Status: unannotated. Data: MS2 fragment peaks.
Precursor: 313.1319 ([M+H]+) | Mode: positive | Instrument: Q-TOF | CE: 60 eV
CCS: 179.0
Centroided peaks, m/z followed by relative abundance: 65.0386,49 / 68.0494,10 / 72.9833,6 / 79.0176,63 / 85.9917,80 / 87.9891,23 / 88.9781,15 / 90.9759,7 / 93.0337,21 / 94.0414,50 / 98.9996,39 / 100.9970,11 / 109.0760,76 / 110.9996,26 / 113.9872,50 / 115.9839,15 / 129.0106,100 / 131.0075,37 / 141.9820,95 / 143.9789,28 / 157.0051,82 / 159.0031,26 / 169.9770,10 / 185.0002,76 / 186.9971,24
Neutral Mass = 312.1241
Precursor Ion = C15H22ClN2O3+
Fragments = 185.0002 C8H6ClO3+; 157.0051 C7H6ClO2+; 129.0106 C6H6ClO+; 110.9996 C6H4Cl+; 109.0760 C6H9N2+; 93.0337 C6H5O+; 79.0176 C5H3O+; 65.0386 C5H5+
Formula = C15H21ClN2O3
Rdbe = 6
Groups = amide; methoxy; primary amine; benzene ring; pyrrolidine; aryl chloride
Smiles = C1C(CN)CCN1C(=O)c1cc(Cl)c(OCC)c(OC)c1
